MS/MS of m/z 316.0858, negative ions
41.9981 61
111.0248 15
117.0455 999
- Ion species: [M+Cl]-
- Anyone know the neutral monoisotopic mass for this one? 281.1164
- Anyone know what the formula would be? C16H15N3O2
- Any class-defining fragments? 41.9981 = cyanate
- Output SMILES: N#Cc1ccc(NC(=O)NCC(O)c2ccccc2)cc1
- Instrument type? Orbitrap ID-X
- Energy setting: NCE 60%
